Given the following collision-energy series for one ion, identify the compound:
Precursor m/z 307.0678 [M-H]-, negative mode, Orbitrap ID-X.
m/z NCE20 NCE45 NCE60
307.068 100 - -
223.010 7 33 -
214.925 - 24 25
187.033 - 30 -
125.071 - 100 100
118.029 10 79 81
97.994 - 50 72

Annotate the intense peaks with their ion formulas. 223.010 C10H8ClN2S-; 97.994 C3H2N2S-. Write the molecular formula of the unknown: C15H17ClN2OS. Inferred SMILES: CCCCC(=O)Nc1ncc(Cc2ccccc2Cl)s1.
